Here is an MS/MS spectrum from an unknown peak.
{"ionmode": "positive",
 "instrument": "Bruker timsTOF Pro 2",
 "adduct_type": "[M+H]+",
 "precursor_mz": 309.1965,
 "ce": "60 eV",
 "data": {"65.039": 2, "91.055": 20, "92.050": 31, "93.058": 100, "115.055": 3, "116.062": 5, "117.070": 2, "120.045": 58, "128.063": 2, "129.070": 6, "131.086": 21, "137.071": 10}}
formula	C20H24N2O
smiles	c1(C(C)C)ccc2c(c1)C(NC(=O)Cc1cccnc1)CCC2
